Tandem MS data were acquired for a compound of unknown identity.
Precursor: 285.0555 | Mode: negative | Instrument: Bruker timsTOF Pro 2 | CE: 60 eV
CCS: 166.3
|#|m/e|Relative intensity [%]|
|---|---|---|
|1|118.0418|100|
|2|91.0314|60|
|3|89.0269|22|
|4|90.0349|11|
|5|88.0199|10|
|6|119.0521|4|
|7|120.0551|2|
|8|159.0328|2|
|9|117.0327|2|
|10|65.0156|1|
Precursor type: [M-H]-. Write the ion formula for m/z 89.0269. C6H3N-. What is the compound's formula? C14H11ClN4O. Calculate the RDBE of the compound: 11. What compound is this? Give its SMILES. Cc1ccc(NC(=O)c2ccc3nncn3c2)cc1Cl.
